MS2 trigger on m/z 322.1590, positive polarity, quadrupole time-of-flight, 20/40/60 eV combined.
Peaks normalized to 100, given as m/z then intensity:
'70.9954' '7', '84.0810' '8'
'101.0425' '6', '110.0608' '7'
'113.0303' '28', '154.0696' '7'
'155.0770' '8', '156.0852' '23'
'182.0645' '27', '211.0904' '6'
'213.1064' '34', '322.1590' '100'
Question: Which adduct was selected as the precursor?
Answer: [M+H]+
Question: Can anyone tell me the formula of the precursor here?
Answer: C16H24N3O2S+
Question: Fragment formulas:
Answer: 213.1064 C10H17N2OS+, 182.0645 C9H12NOS+, 156.0852 C8H14NS+, 155.0770 C8H13NS+, 113.0303 C5H7NS+
Question: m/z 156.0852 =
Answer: C8H14NS+
Question: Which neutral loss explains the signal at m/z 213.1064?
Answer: C6H7NO
Question: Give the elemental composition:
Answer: C16H23N3O2S
Question: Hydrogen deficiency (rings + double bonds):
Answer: 7
Question: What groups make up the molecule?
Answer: amide, thiazole
Question: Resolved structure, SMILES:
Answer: C(CCC)c1nc(C)c(C(=O)N(C)Cc2c(C)noc2C)s1
Question: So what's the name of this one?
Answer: 2-butyl-N-[(3,5-dimethyl-1,2-oxazol-4-yl)methyl]-N,4-dimethyl-1,3-thiazole-5-carboxamide
